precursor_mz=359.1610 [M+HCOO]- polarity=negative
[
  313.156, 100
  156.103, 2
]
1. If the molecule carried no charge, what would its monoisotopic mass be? 314.1630
2. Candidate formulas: C8H20F2N8O3 (+0.5 ppm), C18H22N2O3 (-0.8 ppm), C11H19FN8O2 (+4.1 ppm); 18 CHNOPSFCl formulas within 5 ppm
3. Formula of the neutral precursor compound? C18H22N2O3
4. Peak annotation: 313.156 C18H21N2O3-
5. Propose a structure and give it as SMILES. Cc1[nH]c2ccccc2c1C(=O)N1CCCC(CCC(=O)O)C1
6. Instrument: Orbitrap ID-X
7. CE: NCE 15
